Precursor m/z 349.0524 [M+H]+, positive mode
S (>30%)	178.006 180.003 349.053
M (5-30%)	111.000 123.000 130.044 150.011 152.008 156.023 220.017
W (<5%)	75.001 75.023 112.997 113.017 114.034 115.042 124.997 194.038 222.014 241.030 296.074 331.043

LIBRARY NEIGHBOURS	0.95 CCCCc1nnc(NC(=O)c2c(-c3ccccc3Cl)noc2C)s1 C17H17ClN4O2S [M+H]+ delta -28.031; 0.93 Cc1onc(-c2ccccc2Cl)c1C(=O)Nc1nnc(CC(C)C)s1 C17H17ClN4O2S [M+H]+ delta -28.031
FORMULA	C15H13ClN4O2S
RDBE	11
SMILES	CCc1nnc(NC(=O)c2c(-c3ccccc3Cl)noc2C)s1
NAME	3-(2-chlorophenyl)-N-(5-ethyl-1,3,4-thiadiazol-2-yl)-5-methyl-1,2-oxazole-4-carboxamide
INSTRUMENT	Bruker timsTOF Pro 2
COLLISION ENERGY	stepped 20/40/60 eV
CCS	177.8
